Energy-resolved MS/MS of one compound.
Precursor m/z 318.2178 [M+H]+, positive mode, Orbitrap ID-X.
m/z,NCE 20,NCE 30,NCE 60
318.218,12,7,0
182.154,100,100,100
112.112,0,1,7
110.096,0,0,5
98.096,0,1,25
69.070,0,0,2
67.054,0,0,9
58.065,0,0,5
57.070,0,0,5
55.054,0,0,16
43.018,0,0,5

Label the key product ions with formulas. 182.154 C11H20NO+; 98.096 C6H12N+; 55.054 C4H7+
MolecularFormula: C18H27N3O2
Putative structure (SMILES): c1nc(OCC2CCN(CC3CCOC3)CC2)cc(C2CC2)n1
